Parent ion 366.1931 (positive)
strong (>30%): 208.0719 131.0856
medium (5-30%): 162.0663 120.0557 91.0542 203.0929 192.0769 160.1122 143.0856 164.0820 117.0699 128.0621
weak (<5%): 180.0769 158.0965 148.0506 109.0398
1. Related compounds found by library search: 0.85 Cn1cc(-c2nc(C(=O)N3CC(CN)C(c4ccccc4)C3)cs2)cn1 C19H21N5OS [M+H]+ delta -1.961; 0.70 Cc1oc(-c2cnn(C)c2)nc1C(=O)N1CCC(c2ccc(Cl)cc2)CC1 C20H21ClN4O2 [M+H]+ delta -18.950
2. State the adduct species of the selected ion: [M+H]+
3. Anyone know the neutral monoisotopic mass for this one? 365.1852
4. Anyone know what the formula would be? C20H23N5O2
5. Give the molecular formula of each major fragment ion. 162.0663 C8H8N3O+; 131.0856 C10H11+; 120.0557 C6H6N3+
6. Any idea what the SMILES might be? Cc1oc(-c2cnn(C)c2)nc1C(=O)N1CC(CN)C(c2ccccc2)C1
7. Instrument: Orbitrap ID-X
8. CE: NCE 45
